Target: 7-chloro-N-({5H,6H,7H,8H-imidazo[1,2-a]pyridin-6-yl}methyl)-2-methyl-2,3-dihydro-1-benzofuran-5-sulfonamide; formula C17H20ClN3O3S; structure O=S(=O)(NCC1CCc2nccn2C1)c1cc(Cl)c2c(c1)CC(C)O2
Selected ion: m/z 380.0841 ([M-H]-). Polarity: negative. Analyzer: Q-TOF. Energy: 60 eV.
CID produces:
peak_list = [(63.9626, 11), (64.9705, 96), (80.0379, 82), (93.0449, 10), (104.0619, 14), (105.0712, 14), (118.0664, 10), (121.0772, 100), (130.0421, 61), (130.0534, 11), (131.0495, 85), (131.0571, 14), (146.0651, 15), (148.0558, 10), (166.0192, 10), (167.0277, 85), (210.0229, 37), (230.9886, 54), (245.9967, 24), (246.0035, 25)]
CCS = 193.9
